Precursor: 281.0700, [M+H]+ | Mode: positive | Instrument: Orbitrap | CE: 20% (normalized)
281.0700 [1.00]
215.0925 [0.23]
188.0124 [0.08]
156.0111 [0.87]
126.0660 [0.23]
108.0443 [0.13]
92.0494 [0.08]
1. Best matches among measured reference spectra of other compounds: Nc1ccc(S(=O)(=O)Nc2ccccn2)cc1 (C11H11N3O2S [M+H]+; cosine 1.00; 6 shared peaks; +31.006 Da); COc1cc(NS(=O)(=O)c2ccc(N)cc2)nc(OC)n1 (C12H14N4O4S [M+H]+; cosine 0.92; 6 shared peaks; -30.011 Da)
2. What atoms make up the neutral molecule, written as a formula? C11H12N4O3S
3. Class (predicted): Benzene and substituted derivatives / Benzenesulfonamides
4. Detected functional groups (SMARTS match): methoxy; aniline nitrogen; sulfonamide; benzene ring; pyrimidine
5. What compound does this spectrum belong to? sulfamonomethoxine
6. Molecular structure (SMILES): COc1cc(NS(=O)(=O)c2ccc(N)cc2)ncn1
